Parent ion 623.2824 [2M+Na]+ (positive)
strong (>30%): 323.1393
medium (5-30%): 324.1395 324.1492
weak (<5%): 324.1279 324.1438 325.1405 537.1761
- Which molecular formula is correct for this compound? C17H20N2O3
- Instrument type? Bruker timsTOF Pro 2
- Energy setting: 20 eV
- CCS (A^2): 241.4
